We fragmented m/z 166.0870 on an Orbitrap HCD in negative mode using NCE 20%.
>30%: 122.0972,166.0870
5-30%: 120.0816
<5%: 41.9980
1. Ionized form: [M-H]-
2. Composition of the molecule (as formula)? C9H13NO2
3. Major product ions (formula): 122.0972 C8H12N-, 120.0816 C8H10N-
4. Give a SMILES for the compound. N#CC1CCCC(CC(=O)O)C1
5. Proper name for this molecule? 2-(3-CYANOCYCLOHEXYL)ACETIC ACID
